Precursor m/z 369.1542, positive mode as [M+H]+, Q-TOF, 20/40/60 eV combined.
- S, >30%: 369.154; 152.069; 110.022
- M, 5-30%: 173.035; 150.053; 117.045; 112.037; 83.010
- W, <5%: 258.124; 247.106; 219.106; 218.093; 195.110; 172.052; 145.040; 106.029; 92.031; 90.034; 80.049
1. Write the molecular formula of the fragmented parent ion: C17H20F3N4O2+
2. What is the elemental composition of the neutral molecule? C17H19F3N4O2
3. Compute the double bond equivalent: 9
4. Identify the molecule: N-ethyl-2-(pyridin-3-yl)-N-[1-(2,2,2-trifluoroethyl)pyrrolidin-3-yl]-1,3-oxazole-4-carboxamide
5. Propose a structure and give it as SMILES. CCN(C(=O)c1coc(-c2cccnc2)n1)C1CCN(CC(F)(F)F)C1
